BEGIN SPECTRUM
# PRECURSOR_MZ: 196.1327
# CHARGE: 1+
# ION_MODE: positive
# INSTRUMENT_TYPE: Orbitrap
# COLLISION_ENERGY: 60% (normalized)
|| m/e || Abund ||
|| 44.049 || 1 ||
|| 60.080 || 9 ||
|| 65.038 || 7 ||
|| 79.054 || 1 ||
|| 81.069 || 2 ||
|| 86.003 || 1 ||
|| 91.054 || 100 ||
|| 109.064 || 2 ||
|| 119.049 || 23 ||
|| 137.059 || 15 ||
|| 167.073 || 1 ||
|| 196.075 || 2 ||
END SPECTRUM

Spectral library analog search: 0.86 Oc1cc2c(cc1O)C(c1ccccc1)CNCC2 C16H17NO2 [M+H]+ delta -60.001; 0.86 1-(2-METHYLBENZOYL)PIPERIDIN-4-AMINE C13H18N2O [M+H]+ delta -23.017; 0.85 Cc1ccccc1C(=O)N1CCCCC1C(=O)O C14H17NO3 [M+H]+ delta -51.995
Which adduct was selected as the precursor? [M]+
What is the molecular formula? C11H18NO2+
Molecule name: Coryneine
Can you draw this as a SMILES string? C[N+](C)(C)CCc1ccc(O)c(O)c1
